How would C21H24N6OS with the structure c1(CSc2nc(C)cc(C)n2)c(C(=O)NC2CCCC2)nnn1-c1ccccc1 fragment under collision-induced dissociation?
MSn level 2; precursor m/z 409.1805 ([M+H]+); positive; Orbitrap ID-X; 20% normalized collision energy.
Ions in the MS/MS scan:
30-100%: [130.0648 270.1057 409.1797 [C21H25N6OS+]]
5-30%: [84.0805 [C5H10N+] 158.0597 173.0708 193.0427 236.1179 241.1332 263.1050 268.0899 296.0849]
